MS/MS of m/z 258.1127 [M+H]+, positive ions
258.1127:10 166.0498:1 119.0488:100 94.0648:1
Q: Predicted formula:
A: C15H15NO3
Q: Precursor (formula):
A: C15H16NO3+
Q: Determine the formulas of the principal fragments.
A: 119.0488 C8H7O+
Q: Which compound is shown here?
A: tolmetin
Q: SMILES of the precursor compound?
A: c1cc(C(=O)c2ccc(CC(=O)O)n2C)ccc1C
Q: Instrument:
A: Orbitrap ID-X
Q: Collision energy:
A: 20% (normalized)
